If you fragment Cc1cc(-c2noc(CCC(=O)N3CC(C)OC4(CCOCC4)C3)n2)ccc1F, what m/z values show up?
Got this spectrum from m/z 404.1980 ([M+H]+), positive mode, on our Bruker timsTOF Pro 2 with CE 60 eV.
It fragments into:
151.067[100.0]
162.072[92.8]
97.066[57.2]
109.045[52.2]
84.044[51.2]
112.076[44.1]
140.071[38.2]
79.055[38.0]
226.146[31.4]
205.078[30.4]
163.070[25.7]
154.123[21.0]
Collision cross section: 202.6
